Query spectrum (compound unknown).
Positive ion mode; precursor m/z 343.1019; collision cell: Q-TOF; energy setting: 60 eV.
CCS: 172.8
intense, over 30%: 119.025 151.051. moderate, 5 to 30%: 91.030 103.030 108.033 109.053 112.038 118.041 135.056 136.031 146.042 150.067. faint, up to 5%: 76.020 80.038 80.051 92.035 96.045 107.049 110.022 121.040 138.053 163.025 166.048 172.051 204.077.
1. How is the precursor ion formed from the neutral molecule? [M+H]+
2. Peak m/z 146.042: C6H6F2NO+
3. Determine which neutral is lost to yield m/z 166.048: C8H7N3O2
4. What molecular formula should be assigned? C14H13F3N4O3
5. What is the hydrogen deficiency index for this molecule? 9
6. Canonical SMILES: COc1cc(-c2noc(C3CC(=O)N(CC(F)(F)F)C3)n2)ccn1
